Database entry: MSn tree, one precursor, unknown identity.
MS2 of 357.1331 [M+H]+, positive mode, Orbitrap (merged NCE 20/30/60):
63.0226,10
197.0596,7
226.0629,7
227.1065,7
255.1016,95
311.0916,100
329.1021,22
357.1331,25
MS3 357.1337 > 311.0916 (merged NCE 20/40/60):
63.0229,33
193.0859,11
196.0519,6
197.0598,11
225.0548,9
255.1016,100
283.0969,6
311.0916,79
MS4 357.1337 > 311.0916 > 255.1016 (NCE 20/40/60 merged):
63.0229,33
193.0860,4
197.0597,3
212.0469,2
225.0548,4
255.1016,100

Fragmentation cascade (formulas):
C20H21O6+ -(C2H6O)-> C18H15O5+ -(C2O2)-> C16H15O3+
{"formula": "C20H20O6", "class": "Benzopyrans / 1-benzopyrans", "smiles": "CCCc1cc2c(=O)c(-c3ccc(C(=O)OCC)o3)coc2cc1OC"}
